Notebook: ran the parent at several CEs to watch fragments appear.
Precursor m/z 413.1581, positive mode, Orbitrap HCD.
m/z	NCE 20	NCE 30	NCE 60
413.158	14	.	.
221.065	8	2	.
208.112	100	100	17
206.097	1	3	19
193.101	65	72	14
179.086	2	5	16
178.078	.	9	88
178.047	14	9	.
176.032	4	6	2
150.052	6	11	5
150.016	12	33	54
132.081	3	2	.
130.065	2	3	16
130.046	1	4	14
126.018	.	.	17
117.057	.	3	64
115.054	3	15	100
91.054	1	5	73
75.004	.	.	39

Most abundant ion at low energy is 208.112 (C15H14N+); at high energy it is 115.054 (C9H7+).
{"adduct": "[M+H]+", "formula": "C22H19F3N4O", "smiles": "O=C(c1nnn(C2CC2)c1C(F)(F)F)N1Cc2ccccc2C(c2ccccc2)C1"}
